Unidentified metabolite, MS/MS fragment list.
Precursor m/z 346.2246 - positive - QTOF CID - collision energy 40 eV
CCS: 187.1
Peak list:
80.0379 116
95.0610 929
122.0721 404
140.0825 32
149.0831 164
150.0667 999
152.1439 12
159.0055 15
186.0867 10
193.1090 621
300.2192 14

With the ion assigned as [M+H]+, the free molecule has mass 346.2246 - 1.0073 = 345.2173.
Elemental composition C18H27N5O2 (+2.5 ppm, RDBE 8), picked from 18 formulas within 10 ppm.
What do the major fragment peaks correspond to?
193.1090 C9H13N4O+, loss of C9H15NO
150.0667 C7H8N3O+, loss of C11H20N2O
149.0831 C7H9N4+, loss of C11H19NO2
122.0721 C6H8N3+, loss of C12H20N2O2
95.0610 C5H7N2+, loss of C13H21N3O2
Give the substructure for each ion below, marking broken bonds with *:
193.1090 *CCN(*)C(=O)c1cnc(N(C)C)cn1
150.0667 *C(=O)c1cnc(N(C)C)cn1
122.0721 *c1cnc(N(C)C)cn1
The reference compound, CN(C)c1cnc(C(=O)N2CCNC(=O)C2CC2CCCCC2)cn1, has the formula C18H27N5O2.
